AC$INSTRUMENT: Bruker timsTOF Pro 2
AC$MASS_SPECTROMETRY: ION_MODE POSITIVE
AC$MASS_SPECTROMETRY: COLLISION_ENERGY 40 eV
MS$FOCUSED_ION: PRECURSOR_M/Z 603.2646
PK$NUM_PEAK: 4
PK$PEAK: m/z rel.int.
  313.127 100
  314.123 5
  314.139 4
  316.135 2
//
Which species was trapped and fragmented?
[2M+Na]+
Neutral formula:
C14H18N4O3
